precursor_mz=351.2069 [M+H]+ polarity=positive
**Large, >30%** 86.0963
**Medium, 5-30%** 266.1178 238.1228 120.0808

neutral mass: 350.1994
formula: C22H26N2O2
rdbe: 11
smiles: O=C(Cc1ccccc1)NC(Cc1ccccc1)C(=O)N1CCCCC1
instrument: Orbitrap ID-X
collision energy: NCE 20
